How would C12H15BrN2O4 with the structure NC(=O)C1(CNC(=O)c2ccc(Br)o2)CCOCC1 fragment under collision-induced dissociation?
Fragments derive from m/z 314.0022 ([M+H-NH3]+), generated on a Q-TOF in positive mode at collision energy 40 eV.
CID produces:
(172.924,100%), (97.065,47%), (148.076,8%), (79.054,7%), (69.070,6%), (189.950,5%), (77.038,4%), (116.934,3%), (176.071,3%), (188.069,3%)
Ion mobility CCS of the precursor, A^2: 159.4
